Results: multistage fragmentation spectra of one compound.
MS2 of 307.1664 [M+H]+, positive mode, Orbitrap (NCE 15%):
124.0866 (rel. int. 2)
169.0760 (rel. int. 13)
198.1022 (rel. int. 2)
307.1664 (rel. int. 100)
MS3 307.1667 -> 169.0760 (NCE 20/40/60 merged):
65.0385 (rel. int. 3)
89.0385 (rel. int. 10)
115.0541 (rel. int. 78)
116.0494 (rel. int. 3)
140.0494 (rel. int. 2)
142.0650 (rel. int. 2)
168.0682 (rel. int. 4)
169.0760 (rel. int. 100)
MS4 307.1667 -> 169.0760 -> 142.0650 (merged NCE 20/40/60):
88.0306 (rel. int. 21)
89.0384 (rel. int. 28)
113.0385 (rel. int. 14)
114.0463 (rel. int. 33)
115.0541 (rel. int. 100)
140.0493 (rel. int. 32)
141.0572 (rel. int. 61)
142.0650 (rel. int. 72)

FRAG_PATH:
C17H19N6+ -(C6H10N4)-> C11H9N2+ -(CHN)-> C10H8N+
{"formula": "C17H18N6", "smiles": "c1ncc(-c2ccc(CN3CC(Cn4cncn4)C3)cc2)cn1"}
